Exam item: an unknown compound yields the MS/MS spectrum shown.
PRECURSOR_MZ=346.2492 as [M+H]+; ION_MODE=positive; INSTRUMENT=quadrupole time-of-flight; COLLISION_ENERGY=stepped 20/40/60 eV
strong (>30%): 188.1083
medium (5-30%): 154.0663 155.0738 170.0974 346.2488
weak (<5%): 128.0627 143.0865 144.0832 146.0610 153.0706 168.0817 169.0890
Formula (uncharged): C20H31N3O2. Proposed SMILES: C1CN(C(=O)c2cc(C)ccc2N2CCCC2)CC(C)N1CCOC. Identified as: 1-(2-methoxyethyl)-2-methyl-4-[5-methyl-2-(pyrrolidin-1-yl)benzoyl]piperazine.
